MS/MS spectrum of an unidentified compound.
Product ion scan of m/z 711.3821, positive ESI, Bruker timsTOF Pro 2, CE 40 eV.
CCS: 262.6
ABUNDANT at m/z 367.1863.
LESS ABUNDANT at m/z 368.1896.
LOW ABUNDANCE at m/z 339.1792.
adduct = [2M+Na]+
formula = C17H24N6O2
smiles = CCc1nnc(C23CCCC2CN(C(=O)c2c(C)nnn2CC)C3)o1
